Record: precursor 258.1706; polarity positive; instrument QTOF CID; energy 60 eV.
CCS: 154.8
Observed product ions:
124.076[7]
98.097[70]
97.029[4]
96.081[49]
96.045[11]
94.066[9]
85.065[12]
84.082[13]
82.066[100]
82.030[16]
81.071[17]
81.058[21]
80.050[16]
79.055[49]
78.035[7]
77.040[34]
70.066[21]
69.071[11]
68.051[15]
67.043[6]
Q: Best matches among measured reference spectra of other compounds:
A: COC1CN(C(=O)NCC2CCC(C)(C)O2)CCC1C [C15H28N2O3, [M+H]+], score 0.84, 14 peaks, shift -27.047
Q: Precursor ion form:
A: [M+H]+
Q: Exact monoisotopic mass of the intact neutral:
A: 257.1627
Q: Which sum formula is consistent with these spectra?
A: C13H23NO4
Q: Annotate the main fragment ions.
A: 98.097 C6H12N+; 96.081 C6H10N+; 82.066 C5H8N+; 81.071 C6H9+; 81.058 C5H7N+; 79.055 C6H7+; 77.040 C6H5+; 70.066 C4H8N+
Q: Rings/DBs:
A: 3
Q: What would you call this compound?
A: methyl 2-(3-methoxy-4-methylpiperidine-1-carbonyl)butanoate
Q: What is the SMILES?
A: CCC(C(=O)OC)C(=O)N1CCC(C)C(OC)C1
